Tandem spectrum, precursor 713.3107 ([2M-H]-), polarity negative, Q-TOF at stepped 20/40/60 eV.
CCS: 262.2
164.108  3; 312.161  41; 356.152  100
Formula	C20H23NO5
Fragments	356.152 C20H22NO5-, 312.161 C19H22NO3-, 164.108 C10H14NO-
Smiles	COC(C(=O)N1CCC(Cc2occc2C(=O)O)CC1)c1ccccc1
Name	2-{[1-(2-methoxy-2-phenylacetyl)piperidin-4-yl]methyl}furan-3-carboxylic acid
